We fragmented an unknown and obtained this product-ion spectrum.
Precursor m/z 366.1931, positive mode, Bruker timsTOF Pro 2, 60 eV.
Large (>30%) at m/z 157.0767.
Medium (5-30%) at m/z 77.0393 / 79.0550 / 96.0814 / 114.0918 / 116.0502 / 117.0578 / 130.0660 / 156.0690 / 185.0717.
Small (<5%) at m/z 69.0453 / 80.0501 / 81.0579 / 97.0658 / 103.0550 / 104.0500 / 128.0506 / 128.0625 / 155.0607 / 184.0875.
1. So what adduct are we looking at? [M+H]+
2. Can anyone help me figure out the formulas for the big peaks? 157.0767 C10H9N2+; 130.0660 C9H8N+; 117.0578 C8H7N+; 116.0502 C8H6N+; 114.0918 C6H12NO+; 96.0814 C6H10N+; 79.0550 C6H7+; 77.0393 C6H5+
3. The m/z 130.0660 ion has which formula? C9H8N+
4. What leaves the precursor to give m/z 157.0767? C10H15N3O2
5. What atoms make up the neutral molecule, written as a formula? C20H23N5O2
6. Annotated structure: O=C(Cc1ccn(-c2ccccc2)n1)NC1CC(Cn2cccn2)CC1O
7. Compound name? rac-N-[(1R,2R)-2-hydroxy-4-[(1H-pyrazol-1-yl)methyl]cyclopentyl]-2-(1-phenyl-1H-pyrazol-3-yl)acetamide
